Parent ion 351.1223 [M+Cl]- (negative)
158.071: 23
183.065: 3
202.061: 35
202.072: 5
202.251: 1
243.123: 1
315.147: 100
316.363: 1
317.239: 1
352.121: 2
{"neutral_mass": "316.1535", "formula": "C16H20N4O3", "fragments": "315.147 C16H19N4O3-, 202.061 C10H8N3O2-, 158.071 C9H8N3-", "name": "1-[(propan-2-yl)carbamoyl]ethyl 3-(5-methyl-1H-1,2,4-triazol-3-yl)benzoate", "smiles": "Cc1nc(-c2cccc(C(=O)OC(C)C(=O)NC(C)C)c2)n[nH]1", "instrument": "Bruker timsTOF Pro 2", "collision_energy": "stepped 20/40/60 eV", "ccs": "183.6"}
